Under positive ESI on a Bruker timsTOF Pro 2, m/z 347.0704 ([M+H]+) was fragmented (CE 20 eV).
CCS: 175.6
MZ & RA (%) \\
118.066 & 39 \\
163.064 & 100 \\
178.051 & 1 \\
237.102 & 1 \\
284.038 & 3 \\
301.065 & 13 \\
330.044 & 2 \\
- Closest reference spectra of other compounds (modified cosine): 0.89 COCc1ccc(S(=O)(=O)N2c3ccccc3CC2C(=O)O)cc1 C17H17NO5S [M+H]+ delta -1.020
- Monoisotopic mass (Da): 346.0623
- Predicted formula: C16H14N2O5S
- Elemental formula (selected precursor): C16H15N2O5S+
- Give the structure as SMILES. NC(=O)c1cccc(S(=O)(=O)N2c3ccccc3CC2C(=O)O)c1
- Best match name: 1-(3-carbamoylbenzenesulfonyl)-2,3-dihydro-1H-indole-2-carboxylic acid
